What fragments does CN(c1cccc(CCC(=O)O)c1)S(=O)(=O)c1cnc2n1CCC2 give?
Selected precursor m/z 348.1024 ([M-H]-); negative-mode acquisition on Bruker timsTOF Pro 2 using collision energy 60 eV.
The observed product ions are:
[171.093=11.7%, 171.023=10.9%, 169.080=7.0%, 169.076=8.7%, 154.055=7.8%, 134.098=29.3%, 132.081=100.0%, 122.048=15.6%, 107.060=77.4%, 106.054=16.8%, 106.051=12.0%, 105.058=92.3%]
CCS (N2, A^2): 196.5
